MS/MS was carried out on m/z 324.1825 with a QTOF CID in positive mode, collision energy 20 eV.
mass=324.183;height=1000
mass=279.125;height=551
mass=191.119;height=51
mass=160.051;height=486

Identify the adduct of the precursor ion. [M+H]+. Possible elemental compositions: C18H21N5O (+1.9 ppm), C16H26N3O2P (-3.2 ppm), C17H26ClN3O (-3.8 ppm), C15H25N5OS (-8.5 ppm), C16H31Cl2NO (-9.4 ppm); 22 CHNOPSFCl formulas within 10 ppm. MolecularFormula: C18H21N5O. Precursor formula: C18H22N5O+. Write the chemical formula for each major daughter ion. 279.125 C16H15N4O+; 191.119 C11H15N2O+; 160.051 C8H6N3O+. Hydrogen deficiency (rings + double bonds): 11. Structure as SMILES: Cc1ccn2ncc(C(=O)Nc3ccccc3CCN(C)C)c2n1.
